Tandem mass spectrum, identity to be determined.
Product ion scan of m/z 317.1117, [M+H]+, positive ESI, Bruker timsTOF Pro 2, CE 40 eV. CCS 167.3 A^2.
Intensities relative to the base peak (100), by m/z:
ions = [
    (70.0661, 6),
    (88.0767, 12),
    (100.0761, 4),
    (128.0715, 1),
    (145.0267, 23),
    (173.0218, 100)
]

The [M+H]+ assignment implies a neutral mass of 317.1117 - 1.0073 = 316.1044 Da.
62 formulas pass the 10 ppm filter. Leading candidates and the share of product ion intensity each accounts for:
C14H15F3N2O3 +3.0 ppm, 100%
C12H12N8O3 +3.8 ppm, 100%
C16H16N2O5 -4.7 ppm, 100%
Although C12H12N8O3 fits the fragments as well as C14H15F3N2O3 does, the formula is C14H15F3N2O3 (+3.0 ppm, RDBE 7).
Explaining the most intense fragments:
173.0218 C8H4F3O+, loss of C6H12N2O2
145.0267 C7H4F3+, loss of C7H12N2O3
100.0761 C5H10NO+, loss of C9H6F3NO2
88.0767 C4H10NO+, loss of C10H6F3NO2
70.0661 C4H8N+, loss of C10H8F3NO3
Bond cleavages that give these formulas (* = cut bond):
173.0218 *C(=O)c1ccccc1C(F)(F)F
145.0267 *c1ccccc1C(F)(F)F
100.0761 *C(=O)N1CC(*)(C)C1
88.0767 *N1CC(C)(O)C1
Confirmed: CC1(O)CN(C(=O)CNC(=O)c2ccccc2C(F)(F)F)C1 (C14H15F3N2O3).
